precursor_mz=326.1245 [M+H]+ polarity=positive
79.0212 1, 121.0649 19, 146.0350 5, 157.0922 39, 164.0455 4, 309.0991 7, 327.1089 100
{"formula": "C16H15N5O3", "fragments": "309.0991 C16H13N4O3+, 146.0350 C7H4N3O+, 121.0649 C8H9O+", "neutral_losses": "H3N (ammonia) to 309.0991", "smiles": "COc1ccc(CNC(=O)c2ccnc3c(C(N)=O)cnn23)cc1", "instrument": "Orbitrap ID-X", "collision_energy": "20% (normalized)"}
